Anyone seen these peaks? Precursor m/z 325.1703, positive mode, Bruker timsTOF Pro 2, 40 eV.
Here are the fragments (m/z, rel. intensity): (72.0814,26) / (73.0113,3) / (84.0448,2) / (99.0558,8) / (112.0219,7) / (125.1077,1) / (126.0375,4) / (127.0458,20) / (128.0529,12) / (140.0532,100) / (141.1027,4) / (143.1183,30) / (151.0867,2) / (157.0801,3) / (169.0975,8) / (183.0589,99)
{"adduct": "[M+H]+", "formula": "C15H24N4O2S", "name": "1-[2-(4-methyl-1,3-thiazol-2-yl)propyl]-3-[2-oxo-1-(propan-2-yl)pyrrolidin-3-yl]urea", "smiles": "Cc1csc(C(C)CNC(=O)NC2CCN(C(C)C)C2=O)n1"}
